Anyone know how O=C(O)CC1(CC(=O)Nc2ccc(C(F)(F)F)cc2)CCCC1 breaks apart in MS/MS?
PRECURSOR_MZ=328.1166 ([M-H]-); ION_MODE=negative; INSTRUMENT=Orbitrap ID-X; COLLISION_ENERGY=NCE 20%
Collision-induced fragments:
328.114;100
160.037;45
284.125;27
167.070;19
123.081;5
